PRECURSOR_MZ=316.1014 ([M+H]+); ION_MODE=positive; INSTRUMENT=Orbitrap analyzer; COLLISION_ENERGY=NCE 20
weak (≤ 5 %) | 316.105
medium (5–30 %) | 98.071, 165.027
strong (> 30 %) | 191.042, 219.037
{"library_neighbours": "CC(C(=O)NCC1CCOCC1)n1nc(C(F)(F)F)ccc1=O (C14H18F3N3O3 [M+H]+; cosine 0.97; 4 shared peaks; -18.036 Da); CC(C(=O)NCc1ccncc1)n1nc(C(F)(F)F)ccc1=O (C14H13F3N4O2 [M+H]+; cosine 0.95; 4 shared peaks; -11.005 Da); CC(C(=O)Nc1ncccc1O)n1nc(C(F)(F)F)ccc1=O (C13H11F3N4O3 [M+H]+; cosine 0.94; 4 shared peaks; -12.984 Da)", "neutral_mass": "315.0943", "formula": "C12H12F3N5O2", "fragments": "219.037 C8H6F3N2O2+; 191.042 C7H6F3N2O+; 165.027 C5H4F3N2O+; 98.071 C4H8N3+", "smiles": "CC(C(=O)Nc1cnn(C)c1)n1nc(C(F)(F)F)ccc1=O"}
